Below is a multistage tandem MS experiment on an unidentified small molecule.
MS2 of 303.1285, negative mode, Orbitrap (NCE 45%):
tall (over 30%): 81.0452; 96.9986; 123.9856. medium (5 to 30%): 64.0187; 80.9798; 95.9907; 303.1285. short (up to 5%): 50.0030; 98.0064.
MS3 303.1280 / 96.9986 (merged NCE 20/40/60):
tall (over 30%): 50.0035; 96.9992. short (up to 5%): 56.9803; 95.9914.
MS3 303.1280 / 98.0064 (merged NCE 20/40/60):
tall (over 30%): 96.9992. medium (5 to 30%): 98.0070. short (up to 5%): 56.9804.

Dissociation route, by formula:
C15H19N4OS-, minus C11H16N3O gives C4H3NS-
C15H19N4OS-, minus C11H15N3O gives C4H4NS-
{"adduct": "[M-H]-", "formula": "C15H20N4OS", "smiles": "Cc1nccn1CC1CCN(C(=O)Nc2cccs2)CC1"}
